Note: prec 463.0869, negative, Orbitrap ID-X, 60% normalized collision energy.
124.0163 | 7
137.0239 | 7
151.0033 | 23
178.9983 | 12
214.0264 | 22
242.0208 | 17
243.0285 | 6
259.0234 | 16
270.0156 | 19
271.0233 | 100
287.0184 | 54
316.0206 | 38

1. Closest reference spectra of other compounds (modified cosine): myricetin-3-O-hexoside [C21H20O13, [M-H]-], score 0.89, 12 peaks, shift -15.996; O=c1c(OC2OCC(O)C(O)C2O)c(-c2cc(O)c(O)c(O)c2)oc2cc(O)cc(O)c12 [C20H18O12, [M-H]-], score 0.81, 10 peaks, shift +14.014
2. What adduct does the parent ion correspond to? [M-H]-
3. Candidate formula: C21H20O12
4. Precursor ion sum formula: C21H19O12-
5. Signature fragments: 151.0033 = flavonoid A-ring RDA ion (1,3A-)
6. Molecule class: Flavonoids / Flavonoid glycosides
7. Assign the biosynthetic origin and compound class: Shikimates and Phenylpropanoids > Flavonoids
8. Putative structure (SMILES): CC1OC(Oc2c(-c3cc(O)c(O)c(O)c3)oc3cc(O)cc(O)c3c2=O)C(O)C(O)C1O
9. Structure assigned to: Myricitrin
